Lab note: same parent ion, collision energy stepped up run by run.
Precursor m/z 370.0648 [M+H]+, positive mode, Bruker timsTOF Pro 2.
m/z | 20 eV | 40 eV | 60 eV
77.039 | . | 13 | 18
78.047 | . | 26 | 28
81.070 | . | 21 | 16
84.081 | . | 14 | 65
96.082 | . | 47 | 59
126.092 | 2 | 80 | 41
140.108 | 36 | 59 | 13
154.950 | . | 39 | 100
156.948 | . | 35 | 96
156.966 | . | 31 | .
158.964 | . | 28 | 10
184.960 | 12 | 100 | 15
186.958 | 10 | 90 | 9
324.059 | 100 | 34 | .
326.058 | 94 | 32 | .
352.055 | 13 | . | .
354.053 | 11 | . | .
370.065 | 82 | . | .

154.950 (C6H4Br+) becomes the base peak at high energy, while 324.059 (C15H19BrNO2+) holds that role at low energy.
Give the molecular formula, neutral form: C16H20BrNO4. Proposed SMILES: O=C(O)CCC1CCCN(C(=O)COc2cccc(Br)c2)C1.
